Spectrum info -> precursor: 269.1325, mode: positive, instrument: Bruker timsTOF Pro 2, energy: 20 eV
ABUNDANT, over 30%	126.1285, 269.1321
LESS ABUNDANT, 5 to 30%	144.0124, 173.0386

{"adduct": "[M+H]+", "neutral_mass": "268.1245", "precursor_ion": "C13H21N2O2S+", "formula": "C13H20N2O2S", "rdbe": "5", "smiles": "c1ncccc1S(=O)(=O)N(C)C1CCC(C)CC1"}
